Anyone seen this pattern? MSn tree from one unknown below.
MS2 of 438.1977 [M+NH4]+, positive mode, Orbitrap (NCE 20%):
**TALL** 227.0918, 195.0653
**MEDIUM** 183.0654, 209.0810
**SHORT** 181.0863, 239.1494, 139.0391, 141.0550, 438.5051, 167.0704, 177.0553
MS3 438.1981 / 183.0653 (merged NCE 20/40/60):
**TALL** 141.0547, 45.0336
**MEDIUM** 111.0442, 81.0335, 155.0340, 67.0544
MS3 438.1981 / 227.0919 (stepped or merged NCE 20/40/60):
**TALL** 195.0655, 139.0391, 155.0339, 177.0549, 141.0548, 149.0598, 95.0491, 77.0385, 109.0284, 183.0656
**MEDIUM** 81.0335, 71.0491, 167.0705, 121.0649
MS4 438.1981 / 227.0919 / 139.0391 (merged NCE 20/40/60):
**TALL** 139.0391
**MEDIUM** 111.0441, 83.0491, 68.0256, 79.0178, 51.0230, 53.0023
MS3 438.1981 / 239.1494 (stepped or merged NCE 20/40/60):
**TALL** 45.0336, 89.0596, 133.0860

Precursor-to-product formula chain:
C18H32NO11+, minus C9H21NO7 gives C9H11O4+
C18H32NO11+, minus C7H17NO6 gives C11H15O5+, minus C4H8O2 gives C7H7O3+
MolecularFormula: C18H28O11
What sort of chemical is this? Organooxygen compounds / Carbohydrates and carbohydrate conjugates
Compound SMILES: COC(=O)C1=COC(OC2OC(CO)C(O)C(O)C2O)C2C(C)OC(OC)CC12
Which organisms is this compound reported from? Cornus officinalis, Sarracenia purpurea, Sarracenia alata
